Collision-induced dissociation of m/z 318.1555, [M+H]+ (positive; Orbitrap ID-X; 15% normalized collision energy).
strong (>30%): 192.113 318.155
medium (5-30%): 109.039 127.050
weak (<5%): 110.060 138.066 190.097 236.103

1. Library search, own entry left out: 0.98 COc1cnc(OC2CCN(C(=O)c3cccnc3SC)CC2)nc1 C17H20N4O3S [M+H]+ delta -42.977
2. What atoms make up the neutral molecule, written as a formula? C15H19N5O3
3. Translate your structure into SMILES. COc1cnc(OC2CCN(C(=O)c3cncn3C)CC2)nc1
